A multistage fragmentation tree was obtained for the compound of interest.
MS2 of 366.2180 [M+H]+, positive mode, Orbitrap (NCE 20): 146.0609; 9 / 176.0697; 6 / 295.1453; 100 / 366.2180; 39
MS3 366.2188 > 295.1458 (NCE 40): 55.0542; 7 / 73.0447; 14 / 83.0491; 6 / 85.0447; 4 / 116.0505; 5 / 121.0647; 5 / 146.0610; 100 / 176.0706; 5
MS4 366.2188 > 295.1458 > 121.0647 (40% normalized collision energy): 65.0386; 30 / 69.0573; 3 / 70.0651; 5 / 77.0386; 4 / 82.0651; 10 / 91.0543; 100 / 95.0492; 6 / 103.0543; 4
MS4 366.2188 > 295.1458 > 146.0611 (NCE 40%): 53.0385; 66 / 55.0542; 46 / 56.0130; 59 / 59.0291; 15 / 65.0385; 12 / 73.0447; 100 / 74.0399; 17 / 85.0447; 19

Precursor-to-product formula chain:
C19H29FN3O3+ -(C4H9N)-> C15H20FN2O3+ -(C7H11FN2O2)-> C8H9O+
C19H29FN3O3+ -(C4H9N)-> C15H20FN2O3+ -(C9H11NO)-> C6H9FNO2+
Formula	C19H28FN3O3
Smiles	COc1ccccc1C(CNC(=O)N1CCC(F)(CO)C1)N1CCCC1
